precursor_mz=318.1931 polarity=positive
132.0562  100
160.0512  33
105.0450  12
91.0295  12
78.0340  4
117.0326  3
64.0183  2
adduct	[M+H]+
formula	C16H23N5O2
fragments	160.0512 C8H6N3O+, 132.0562 C7H6N3+, 105.0450 C6H5N2+, 78.0340 C5H4N+
smiles	CC(CO)N1CCCN(C(=O)c2cnc3c(c2)ncn3C)CC1
name	2-(4-{3-methyl-3H-imidazo[4,5-b]pyridine-6-carbonyl}-1,4-diazepan-1-yl)propan-1-ol
instrument	Bruker timsTOF Pro 2
collision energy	60 eV
ccs	177.0
